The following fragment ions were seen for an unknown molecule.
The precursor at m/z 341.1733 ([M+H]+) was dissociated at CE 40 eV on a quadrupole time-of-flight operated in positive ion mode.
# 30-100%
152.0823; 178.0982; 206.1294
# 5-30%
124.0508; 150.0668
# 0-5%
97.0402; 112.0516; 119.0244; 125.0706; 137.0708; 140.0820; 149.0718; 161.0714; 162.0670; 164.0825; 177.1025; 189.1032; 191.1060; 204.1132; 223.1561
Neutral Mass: 340.1648
Precursor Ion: C17H21N6O2+
Fragments: 206.1294 C11H16N3O+, 178.0982 C9H12N3O+, 152.0823 C7H10N3O+, 150.0668 C7H8N3O+, 140.0820 C6H10N3O+, 125.0706 C6H9N2O+, 124.0508 C5H6N3O+, 97.0402 C4H5N2O+
Formula: C17H20N6O2
Rdbe: 11
Groups: amide; aniline nitrogen; nitrile; piperidine
Smiles: CCn1ccnc(N2CCC(NC(=O)c3cc(C#N)c[nH]3)CC2)c1=O
